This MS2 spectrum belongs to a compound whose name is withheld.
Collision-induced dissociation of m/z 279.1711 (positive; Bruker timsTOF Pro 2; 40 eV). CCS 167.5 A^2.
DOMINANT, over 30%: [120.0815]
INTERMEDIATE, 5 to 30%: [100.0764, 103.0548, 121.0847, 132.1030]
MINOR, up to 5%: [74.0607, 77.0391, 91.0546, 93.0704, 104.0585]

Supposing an [M+H]+ ion, M works out to 279.1711 - 1.0073 = 278.1638 Da.
Within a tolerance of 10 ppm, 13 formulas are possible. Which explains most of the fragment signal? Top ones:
C12H23FN2O4 -1.3 ppm, 17%
C15H22N2O3 +2.8 ppm, 97%
C13H19FN6 -6.1 ppm, 80%
C9H23N6O2P +6.5 ppm, 20%
C8H19FN8O2 +8.4 ppm, 20%
Under C15H22N2O3, m/z 132.1030 reads as C6H14NO2+; under C13H19FN6 it has no valid formula.
Formula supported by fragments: C15H22N2O3, +2.8 ppm, RDBE 6.
Observed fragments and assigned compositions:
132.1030 C6H14NO2+, loss of C9H9NO
120.0815 C8H10N+, loss of C7H13NO3; phenylalanine immonium
103.0548 C8H7+, loss of C7H16N2O3
100.0764 C5H10NO+, loss of C10H13NO2; methylene-morpholinium
93.0704 C7H9+, loss of C8H14N2O3
77.0391 C6H5+, loss of C9H18N2O3; phenyl
Here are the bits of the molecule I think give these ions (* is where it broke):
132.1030 *N1CCOC(COC)C1
120.0815 *C(N)Cc1ccccc1
103.0548 *C(*)Cc1ccccc1
100.0764 *CC1CN(*)CCO1
Answer: C15H22N2O3, C(N)(Cc1ccccc1)C(=O)N1CCOC(COC)C1
